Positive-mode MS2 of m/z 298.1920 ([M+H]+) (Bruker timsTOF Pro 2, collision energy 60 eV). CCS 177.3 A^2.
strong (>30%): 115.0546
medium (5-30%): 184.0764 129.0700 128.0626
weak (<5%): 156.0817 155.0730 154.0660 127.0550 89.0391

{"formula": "C18H23N3O", "name": "N-methyl-1-(1-methyl-5-phenyl-1H-pyrrole-2-carbonyl)piperidin-3-amine", "smiles": "CNC1CCCN(C(=O)c2ccc(-c3ccccc3)n2C)C1"}
